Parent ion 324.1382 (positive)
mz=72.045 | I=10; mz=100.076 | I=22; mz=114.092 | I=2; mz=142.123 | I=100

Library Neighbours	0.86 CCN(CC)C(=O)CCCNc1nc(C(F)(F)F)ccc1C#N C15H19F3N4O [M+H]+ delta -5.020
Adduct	[M+H]+
Candidate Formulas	C15H21N3O3S (+1.7 ppm), C18H17F4N (+3.7 ppm), C7H17F4N7O3 (-6.1 ppm), C17H19F2NO3 (-7.4 ppm); 41 CHNOPSFCl formulas within 10 ppm
Formula	C15H21N3O3S
Fragments	142.123 C8H16NO+, 100.076 C5H10NO+, 72.045 C3H6NO+
Groups	amide, nitrile, sulfonamide, benzene ring
Smiles	CCN(CC)C(=O)CCCNS(=O)(=O)c1ccccc1C#N
Instrument	Bruker timsTOF Pro 2
Collision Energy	40 eV
Ccs	174.2
